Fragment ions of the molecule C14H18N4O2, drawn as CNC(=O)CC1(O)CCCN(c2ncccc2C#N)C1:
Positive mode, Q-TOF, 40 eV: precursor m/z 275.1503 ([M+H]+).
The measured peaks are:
BIG PEAKS (30-100%): 82.0663 [C5H8N+], 95.0733 [C6H9N+], 198.1021 [C12H12N3+] | MID-SIZE PEAKS (5-30%): 132.0559 [C7H6N3+], 158.0210
Collision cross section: 264.0
